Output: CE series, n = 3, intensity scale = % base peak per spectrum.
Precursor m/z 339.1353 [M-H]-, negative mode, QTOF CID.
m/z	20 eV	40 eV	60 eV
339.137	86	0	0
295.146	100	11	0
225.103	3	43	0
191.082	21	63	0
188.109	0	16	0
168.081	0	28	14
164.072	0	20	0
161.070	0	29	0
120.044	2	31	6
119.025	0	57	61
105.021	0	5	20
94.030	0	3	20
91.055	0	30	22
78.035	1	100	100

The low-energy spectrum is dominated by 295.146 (C18H19N2O2-), the high-energy spectrum by 78.035 (C5H4N-).
1. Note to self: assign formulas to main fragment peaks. 295.146 C18H19N2O2-; 225.103 C14H13N2O-; 191.082 C10H11N2O2-; 188.109 C12H14NO-; 168.081 C12H10N-; 120.044 C7H6NO-; 119.025 C6H3N2O-; 94.030 C5H4NO-
2. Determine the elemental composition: C19H20N2O4
3. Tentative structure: O=C(O)c1ccc(C(=O)N(CCc2ccccc2)C2CCOC2)cn1
